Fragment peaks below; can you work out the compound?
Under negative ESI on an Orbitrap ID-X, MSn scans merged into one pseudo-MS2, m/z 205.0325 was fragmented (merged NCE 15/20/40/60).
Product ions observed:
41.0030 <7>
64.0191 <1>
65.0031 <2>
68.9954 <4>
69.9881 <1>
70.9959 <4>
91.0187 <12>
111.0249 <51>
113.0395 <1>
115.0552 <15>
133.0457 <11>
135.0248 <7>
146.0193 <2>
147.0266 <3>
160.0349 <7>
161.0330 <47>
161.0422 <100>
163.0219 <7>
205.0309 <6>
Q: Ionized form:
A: [M-H]-
Q: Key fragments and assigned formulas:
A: 163.0219 C9H7OS-, 161.0422 C10H9S-, 160.0349 C10H8S-, 41.0030 C2HO-
Q: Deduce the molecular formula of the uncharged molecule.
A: C11H10O2S
Q: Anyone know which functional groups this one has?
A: carboxylic acid, benzene ring, thiophene
Q: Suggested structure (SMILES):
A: Cc1ccc2scc(CC(=O)O)c2c1
